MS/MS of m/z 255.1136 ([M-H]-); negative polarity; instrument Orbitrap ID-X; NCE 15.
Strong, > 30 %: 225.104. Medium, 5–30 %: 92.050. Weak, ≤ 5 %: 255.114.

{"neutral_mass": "256.1212", "precursor_ion": "C15H15N2O2-", "fragments": "225.104 C14H13N2O-, 92.050 C6H6N-", "neutral_losses": "CH2O (formaldehyde) to 225.104", "formula": "C15H16N2O2", "rdbe": "9", "groups": "amide, alcohol, benzene ring, pyridine", "smiles": "O=C(Cc1cccnc1)NC(CO)c1ccccc1"}
